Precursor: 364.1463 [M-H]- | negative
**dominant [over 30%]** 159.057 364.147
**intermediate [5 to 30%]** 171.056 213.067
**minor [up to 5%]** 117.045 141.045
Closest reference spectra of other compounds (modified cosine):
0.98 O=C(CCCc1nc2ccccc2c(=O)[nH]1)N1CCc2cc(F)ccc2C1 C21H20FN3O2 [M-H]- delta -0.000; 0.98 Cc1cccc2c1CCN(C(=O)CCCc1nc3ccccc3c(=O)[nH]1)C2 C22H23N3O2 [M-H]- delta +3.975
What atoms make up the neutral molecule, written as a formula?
C21H20FN3O2
What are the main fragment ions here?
213.067 C12H9N2O2-, 171.056 C10H7N2O-, 159.057 C9H7N2O-
Elucidated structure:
O=C(CCCc1nc2ccccc2c(=O)[nH]1)N1CCc2c(F)cccc2C1
Which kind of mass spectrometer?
Bruker timsTOF Pro 2
Energy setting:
stepped 20/40/60 eV
CCS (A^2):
186.4
